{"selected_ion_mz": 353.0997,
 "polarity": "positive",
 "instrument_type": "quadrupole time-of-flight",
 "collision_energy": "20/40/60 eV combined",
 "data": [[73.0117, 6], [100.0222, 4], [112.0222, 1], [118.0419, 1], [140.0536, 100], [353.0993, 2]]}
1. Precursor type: [M+H]+
2. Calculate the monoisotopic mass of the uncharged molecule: 352.0915
3. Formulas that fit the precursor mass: C12H23ClF2O5S (+0.4 ppm), C16H20N2O3S2 (+2.5 ppm), C13H16ClF3N4O2 (+2.9 ppm), C10H22FO10P (-2.9 ppm), C11H20F4N2O2S2 (+6.2 ppm); 119 CHNOPSFCl formulas within 10 ppm
4. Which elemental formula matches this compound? C16H20N2O3S2
5. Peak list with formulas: 140.0536 C7H10NS+; 100.0222 C4H6NS+
6. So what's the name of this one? 3-(methanesulfonylmethyl)-N-[2-(5-methyl-1,3-thiazol-2-yl)propan-2-yl]benzamide
7. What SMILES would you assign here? Cc1cnc(C(C)(C)NC(=O)c2cccc(CS(C)(=O)=O)c2)s1
